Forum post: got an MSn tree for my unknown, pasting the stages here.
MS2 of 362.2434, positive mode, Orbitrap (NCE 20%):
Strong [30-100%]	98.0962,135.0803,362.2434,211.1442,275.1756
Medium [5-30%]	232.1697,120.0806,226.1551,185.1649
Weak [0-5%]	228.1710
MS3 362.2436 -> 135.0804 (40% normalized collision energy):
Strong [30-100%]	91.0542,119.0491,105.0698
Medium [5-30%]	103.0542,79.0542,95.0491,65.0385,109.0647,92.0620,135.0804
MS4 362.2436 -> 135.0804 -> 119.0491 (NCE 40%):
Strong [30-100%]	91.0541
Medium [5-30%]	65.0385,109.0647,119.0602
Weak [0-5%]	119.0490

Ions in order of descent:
C20H32N3O3+ -(C11H21N3O2)-> C9H11O+ -(CH4)-> C8H7O+
What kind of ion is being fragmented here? [M+H]+
Suggest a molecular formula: C20H31N3O3
SMILES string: COCc1ccc(CNC(=O)N2CCC(CN3CCOCC3)CC2)cc1
